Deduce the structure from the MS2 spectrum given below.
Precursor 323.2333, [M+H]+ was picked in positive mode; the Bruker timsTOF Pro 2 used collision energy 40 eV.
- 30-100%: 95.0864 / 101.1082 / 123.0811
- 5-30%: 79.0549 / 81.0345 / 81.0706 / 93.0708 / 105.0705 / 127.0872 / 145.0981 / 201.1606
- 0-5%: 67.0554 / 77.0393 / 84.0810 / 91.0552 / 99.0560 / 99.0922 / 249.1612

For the [M+H]+ case the neutral comes to 323.2333 - 1.0073 = 322.2260 Da.
Exam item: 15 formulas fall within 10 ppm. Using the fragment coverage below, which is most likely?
C18H30N2O3 +1.2 ppm, 92%
C12H31N6O2P +4.4 ppm, 60%
C16H27FN6 -6.5 ppm, 53%
C14H26N8O +9.5 ppm, 87%
m/z 145.0981 -> C6H13N2O2+ (from C18H30N2O3); no match within C14H26N8O.
Formula C18H30N2O3 matches the most product ion signal (+1.2 ppm, 5 rings plus double bonds).
Interpretation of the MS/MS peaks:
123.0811 C8H11O+, loss of C10H20N2O2
101.1082 C5H13N2+, loss of C13H18O3
95.0864 C7H11+, loss of C11H20N2O3
81.0345 C5H5O+, loss of C13H26N2O2
79.0549 C6H7+, loss of C12H24N2O3
Interpreted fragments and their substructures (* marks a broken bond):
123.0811 *C(=O)C1C2CCCCC21
101.1082 *N1CCCN(*)CC1
95.0864 *C1C2CCCCC12
79.0549 *C1CCCCC1*
The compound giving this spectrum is 2-methylpropyl 4-{bicyclo[4.1.0]heptane-7-carbonyl}-1,4-diazepane-1-carboxylate, C18H30N2O3, SMILES CC(C)COC(=O)N1CCCN(C(=O)C2C3CCCCC32)CC1.
